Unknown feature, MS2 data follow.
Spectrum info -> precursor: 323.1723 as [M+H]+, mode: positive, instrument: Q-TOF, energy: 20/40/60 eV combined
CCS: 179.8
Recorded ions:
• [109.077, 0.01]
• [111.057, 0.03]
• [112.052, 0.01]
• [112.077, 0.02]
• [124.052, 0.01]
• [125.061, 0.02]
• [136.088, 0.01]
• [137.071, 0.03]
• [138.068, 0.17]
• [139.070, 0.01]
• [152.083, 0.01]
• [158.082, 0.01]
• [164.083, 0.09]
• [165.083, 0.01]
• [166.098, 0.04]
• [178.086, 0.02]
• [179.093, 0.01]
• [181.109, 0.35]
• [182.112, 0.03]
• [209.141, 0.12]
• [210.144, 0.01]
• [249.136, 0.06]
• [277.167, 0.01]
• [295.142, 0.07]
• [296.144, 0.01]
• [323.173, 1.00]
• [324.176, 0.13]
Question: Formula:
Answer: C15H22N4O4
Question: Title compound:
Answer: 3-[4-(6-ethoxypyrimidin-4-yl)piperazin-1-yl]oxolane-3-carboxylic acid
Question: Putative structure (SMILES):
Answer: CCOc1cc(N2CCN(C3(C(=O)O)CCOC3)CC2)ncn1
